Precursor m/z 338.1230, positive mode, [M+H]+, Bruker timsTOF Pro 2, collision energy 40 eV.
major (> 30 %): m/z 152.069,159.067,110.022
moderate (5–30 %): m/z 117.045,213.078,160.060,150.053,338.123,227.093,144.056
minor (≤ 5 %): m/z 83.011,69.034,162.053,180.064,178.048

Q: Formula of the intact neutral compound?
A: C15H14F3N5O
Q: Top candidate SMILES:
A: FC(F)(F)CN1CCC(c2nc(-c3nccc4[nH]ccc34)no2)C1
